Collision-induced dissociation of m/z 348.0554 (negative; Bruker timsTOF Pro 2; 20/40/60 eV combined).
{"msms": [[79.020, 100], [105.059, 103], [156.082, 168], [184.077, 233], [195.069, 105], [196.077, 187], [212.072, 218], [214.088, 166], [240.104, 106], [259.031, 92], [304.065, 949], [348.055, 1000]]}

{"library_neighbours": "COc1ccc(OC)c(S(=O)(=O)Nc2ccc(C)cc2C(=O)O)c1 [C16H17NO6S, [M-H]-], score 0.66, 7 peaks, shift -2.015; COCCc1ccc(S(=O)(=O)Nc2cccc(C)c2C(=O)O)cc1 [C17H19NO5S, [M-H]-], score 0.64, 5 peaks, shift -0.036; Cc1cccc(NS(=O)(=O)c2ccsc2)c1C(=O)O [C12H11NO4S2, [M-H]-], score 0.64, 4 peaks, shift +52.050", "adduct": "[M-H]-", "formula": "C16H15NO6S", "fragments": "304.065 C15H14NO4S-; 105.059 C7H7N-; 79.020 C5H3O-", "smiles": "Cc1cccc(NS(=O)(=O)c2cccc3c2OCCO3)c1C(=O)O"}
